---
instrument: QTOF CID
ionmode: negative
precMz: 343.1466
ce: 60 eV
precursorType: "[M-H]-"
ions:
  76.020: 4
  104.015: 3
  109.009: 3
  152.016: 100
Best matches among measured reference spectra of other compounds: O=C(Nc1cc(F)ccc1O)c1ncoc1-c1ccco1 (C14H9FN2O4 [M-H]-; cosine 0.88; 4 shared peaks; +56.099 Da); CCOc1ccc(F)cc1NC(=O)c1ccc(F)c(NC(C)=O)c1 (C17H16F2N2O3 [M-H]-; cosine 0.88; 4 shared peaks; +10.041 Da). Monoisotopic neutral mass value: 344.1536. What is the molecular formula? C19H21FN2O3. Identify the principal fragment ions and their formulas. 152.016 C7H3FNO2-. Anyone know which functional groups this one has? amide; benzene ring; aryl fluoride. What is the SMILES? CC(=O)NCc1ccc(C(=O)Nc2cc(F)ccc2OC(C)C)cc1.
